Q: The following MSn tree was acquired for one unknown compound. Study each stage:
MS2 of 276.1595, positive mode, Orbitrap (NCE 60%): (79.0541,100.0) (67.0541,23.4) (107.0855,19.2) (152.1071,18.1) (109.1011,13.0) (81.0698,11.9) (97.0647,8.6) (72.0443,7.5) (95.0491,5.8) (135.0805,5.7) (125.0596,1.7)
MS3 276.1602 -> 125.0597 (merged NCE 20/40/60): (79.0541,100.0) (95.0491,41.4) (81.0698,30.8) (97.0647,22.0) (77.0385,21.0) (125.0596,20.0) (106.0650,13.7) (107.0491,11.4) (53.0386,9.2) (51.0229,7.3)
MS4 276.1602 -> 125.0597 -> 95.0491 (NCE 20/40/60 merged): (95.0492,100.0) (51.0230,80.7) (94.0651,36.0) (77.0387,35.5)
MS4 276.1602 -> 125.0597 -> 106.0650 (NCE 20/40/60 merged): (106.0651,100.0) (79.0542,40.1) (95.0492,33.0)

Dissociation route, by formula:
C16H22NO3+ -(C9H13NO)-> C7H9O2+ -(CH2O)-> C6H7O+
Adduct	[M+H]+
Formula	C16H21NO3
Smiles	O=C(O)C1CC=CC(NC(=O)C2CC3C=CC2CC3)C1
